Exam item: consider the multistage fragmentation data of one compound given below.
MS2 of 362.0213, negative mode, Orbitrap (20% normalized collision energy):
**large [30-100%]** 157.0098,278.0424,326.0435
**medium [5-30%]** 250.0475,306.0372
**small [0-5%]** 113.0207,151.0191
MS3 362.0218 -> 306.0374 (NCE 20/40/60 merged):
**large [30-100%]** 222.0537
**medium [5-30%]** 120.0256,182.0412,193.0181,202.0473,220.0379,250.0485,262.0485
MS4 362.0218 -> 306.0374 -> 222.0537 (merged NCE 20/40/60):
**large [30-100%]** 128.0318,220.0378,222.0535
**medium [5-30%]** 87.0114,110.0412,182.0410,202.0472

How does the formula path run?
C15H9ClF4NO3- -(ClFH2)-> C15H7F3NO3-
Which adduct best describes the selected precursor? [M+Cl]-
MolecularFormula: C15H9F4NO3
SMILES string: O=C(COC(=O)c1ccc(F)cc1F)Nc1cc(F)cc(F)c1
